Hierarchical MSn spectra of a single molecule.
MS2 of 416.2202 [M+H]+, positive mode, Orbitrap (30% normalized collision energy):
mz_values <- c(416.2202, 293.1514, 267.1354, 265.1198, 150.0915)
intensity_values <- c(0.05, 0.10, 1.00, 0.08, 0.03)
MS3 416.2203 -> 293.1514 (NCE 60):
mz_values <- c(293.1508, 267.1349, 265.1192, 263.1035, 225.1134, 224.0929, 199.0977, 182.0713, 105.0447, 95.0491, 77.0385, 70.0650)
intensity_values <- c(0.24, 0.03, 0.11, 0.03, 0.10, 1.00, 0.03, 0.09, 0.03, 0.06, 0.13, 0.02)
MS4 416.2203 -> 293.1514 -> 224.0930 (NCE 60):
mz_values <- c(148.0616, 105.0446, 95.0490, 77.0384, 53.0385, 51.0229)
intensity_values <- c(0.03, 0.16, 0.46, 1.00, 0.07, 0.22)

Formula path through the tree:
C23H26N7O+ -(C7H9NO)-> C16H17N6+ -(C4H7N)-> C12H10N5+
{"formula": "C23H25N7O", "smiles": "COc1ccccc1N1CCN(c2nc(Nc3ccccc3)c3cnn(C)c3n2)CC1"}
